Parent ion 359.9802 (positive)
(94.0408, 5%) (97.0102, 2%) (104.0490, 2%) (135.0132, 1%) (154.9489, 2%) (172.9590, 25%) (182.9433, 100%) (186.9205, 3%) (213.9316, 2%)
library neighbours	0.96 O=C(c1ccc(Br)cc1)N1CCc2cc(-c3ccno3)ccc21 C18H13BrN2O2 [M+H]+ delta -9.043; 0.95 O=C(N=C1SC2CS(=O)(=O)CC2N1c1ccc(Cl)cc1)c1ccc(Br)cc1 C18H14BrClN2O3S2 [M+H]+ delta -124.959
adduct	[M+H]+
formula	C15H10BrN3OS
precursor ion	C15H11BrN3OS+
fragments	182.9433 C7H4BrO+
groups	amide; benzene ring; aryl bromide
smiles	O=C(Nc1nc(-c2ccccc2)ns1)c1cccc(Br)c1
name	3-bromo-N-(3-phenyl-1,2,4-thiadiazol-5-yl)benzamide
instrument	Orbitrap ID-X
collision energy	NCE 60
